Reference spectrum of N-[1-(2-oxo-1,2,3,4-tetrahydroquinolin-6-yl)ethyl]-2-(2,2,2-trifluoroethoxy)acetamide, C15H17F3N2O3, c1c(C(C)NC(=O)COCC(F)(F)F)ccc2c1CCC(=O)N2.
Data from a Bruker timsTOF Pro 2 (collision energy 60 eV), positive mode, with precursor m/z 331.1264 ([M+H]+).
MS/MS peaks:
117.0589 <23>
120.0810 <28> (C8H10N+)
130.0650 <32> (C9H8N+)
131.0725 <25> (C9H9N+)
132.0810 <55> (C9H10N+)
133.0776 <41>
147.0682 <21> (C9H9NO+)
156.0812 <29> (C11H10N+)
157.0786 <26>
172.0766 <22>
174.0916 <100> (C11H12NO+)
175.0893 <84>
Ion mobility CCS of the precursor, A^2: 181.7
